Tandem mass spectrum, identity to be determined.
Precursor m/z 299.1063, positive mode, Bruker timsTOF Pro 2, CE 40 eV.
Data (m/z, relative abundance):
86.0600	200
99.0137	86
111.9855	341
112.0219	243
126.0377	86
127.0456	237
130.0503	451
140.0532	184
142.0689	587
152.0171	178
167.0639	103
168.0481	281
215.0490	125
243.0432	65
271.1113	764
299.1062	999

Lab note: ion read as [M+H]+, so M = 299.1063 - 1.0073 = 298.0990 Da.
Entry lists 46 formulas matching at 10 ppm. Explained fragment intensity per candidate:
C13H18N2O4S +1.0 ppm, 100%
C11H20F2N2OS2 +1.7 ppm, 75%
C10H19FN2O5S -2.8 ppm, 72%
C10H16F2N2O6 +4.6 ppm, 72%
The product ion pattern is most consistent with C13H18N2O4S (mass error +1.0 ppm, RDBE 6).
Assigned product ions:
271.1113 C12H19N2O3S+, loss of carbon monoxide (CO)
168.0481 C8H10NOS+, loss of C5H9NO3
142.0689 C7H12NS+, loss of C6H7NO4
130.0503 C5H8NO3+, loss of C8H11NOS
127.0456 C6H9NS+, loss of C7H10NO4
111.9855 C4H2NOS+, loss of C9H17NO3
86.0600 C4H8NO+, loss of C9H11NO3S
Annotated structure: 4-(4-tert-butyl-1,3-thiazole-5-carbonyl)morpholine-2-carboxylic acid (C13H18N2O4S), CC(C)(C)c1ncsc1C(=O)N1CCOC(C(=O)O)C1
